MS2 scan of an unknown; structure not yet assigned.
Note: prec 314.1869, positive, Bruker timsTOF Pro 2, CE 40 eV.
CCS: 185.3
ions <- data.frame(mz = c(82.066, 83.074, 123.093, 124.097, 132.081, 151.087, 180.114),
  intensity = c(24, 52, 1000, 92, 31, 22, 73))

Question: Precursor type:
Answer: [M+H]+
Question: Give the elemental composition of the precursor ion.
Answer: C18H24N3O2+
Question: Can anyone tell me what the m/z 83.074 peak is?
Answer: C5H9N+
Question: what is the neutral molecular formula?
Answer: C18H23N3O2
Question: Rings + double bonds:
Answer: 9
Question: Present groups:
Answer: amide, methoxy, benzene ring, pyrazole
Question: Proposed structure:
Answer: c1ccccc1C1(OC)CN(C(=O)C(C)c2c(C)n[nH]c2C)C1
